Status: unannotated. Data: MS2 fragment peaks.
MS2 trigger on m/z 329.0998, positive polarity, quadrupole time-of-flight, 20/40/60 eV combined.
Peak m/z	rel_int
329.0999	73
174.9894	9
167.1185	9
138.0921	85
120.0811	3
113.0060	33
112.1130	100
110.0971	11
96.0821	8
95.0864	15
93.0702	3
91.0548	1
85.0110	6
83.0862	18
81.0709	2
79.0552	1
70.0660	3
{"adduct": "[M+H-CH3OH]+", "fragments": "138.0921 C8H12NO+, 112.1130 C7H14N+, 110.0971 C7H12N+, 95.0864 C7H11+, 83.0862 C6H11+", "formula": "C15H24N2O4S2", "rdbe": "5", "name": "N-[(5-methanesulfonylthiophen-2-yl)methyl]-4-methoxy-4-methylazepane-1-carboxamide", "smiles": "COC1(C)CCCN(C(=O)NCc2ccc(S(C)(=O)=O)s2)CC1"}
